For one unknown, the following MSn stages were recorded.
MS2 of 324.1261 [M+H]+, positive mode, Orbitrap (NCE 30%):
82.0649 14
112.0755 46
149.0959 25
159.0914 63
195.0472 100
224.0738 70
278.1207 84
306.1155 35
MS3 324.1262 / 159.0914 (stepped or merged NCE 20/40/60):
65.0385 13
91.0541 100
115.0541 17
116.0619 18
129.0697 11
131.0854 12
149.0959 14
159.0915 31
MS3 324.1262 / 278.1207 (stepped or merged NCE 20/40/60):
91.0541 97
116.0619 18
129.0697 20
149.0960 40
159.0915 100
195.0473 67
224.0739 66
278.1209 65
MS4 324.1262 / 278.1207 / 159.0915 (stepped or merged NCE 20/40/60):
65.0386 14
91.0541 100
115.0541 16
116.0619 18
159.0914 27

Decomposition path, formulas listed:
C16H22NO4S+, minus CH2O2 gives C15H20NO2S+
{"formula": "C16H21NO4S", "smiles": "O=C(O)C1CCN(S(=O)(=O)c2ccc3c(c2)CCCC3)CC1"}
